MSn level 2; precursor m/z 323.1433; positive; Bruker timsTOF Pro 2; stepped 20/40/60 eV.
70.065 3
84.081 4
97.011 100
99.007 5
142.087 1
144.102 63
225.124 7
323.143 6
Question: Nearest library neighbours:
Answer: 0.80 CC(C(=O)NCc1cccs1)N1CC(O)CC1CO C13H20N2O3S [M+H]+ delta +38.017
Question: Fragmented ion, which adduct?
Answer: [M+H]+
Question: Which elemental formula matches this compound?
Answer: C16H22N2O3S
Question: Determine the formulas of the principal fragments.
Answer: 225.124 C11H17N2O3+; 144.102 C7H14NO2+; 97.011 C5H5S+
Question: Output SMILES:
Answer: Cc1cc(C2CCCN2CC(O)COCc2cccs2)on1
